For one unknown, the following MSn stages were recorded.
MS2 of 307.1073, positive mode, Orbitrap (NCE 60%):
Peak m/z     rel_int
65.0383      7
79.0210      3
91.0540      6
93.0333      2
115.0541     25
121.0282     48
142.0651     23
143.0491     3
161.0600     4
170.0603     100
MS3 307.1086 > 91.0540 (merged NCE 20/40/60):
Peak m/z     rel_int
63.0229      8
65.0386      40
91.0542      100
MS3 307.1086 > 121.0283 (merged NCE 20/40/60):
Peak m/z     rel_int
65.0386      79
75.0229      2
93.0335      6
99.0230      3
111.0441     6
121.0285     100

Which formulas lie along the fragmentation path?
C18H15N2O3+ -(C11H10N2O)-> C7H5O2+
{"adduct": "[M+H]+", "formula": "C18H14N2O3", "name": "HNASH", "smiles": "O=C(NN=Cc1c(O)ccc2ccccc12)c1ccccc1O"}
